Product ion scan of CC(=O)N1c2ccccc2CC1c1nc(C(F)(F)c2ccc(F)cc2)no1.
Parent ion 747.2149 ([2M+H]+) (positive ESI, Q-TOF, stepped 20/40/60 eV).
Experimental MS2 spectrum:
374.111   1.00 C19H15F3N3O2+
354.105   0.04 C19H14F2N3O2+
332.101   0.11 C17H13F3N3O+
160.077   0.08
118.066   0.39
